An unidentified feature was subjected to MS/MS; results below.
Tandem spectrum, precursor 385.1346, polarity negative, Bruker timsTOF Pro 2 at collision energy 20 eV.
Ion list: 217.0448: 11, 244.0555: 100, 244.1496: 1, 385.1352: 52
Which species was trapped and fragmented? [M-H]-. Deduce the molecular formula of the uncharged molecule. C19H22N4O3S. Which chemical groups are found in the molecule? lactam; urea; benzene ring; thiazole. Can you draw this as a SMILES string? C1OCCC1C(C)NC(=O)Nc1nc(-c2ccc3c(c2)CCC(=O)N3)cs1.
